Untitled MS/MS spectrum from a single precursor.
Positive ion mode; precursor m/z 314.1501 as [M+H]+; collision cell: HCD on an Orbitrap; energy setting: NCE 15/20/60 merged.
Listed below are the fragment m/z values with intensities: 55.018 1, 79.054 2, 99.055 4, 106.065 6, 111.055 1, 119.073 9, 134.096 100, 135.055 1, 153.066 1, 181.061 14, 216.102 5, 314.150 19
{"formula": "C17H19N3O3", "smiles": "CCc1ccc(N2CC(C(=O)Nc3cc(C)on3)CC2=O)cc1"}
